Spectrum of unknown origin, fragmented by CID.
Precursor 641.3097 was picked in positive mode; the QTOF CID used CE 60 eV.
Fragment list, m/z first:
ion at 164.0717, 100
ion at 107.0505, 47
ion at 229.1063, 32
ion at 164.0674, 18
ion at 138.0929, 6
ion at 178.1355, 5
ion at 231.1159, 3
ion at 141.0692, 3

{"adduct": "[2M+H]+", "formula": "C20H20N2O2", "groups": "amide; secondary amine; benzene ring", "smiles": "NC(=O)COc1ccc(CNCc2ccc3ccccc3c2)cc1"}
